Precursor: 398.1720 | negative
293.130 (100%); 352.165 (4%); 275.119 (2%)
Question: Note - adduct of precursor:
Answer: [M+HCOO]-
Question: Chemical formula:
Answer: C20H23N3O3
Question: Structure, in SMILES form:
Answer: Cc1cccc(-c2cncc(C(=O)N3CCCC(O)(CC(N)=O)C3)c2)c1
Question: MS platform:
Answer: Bruker timsTOF Pro 2
Question: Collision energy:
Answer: 20 eV
Question: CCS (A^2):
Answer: 191.4
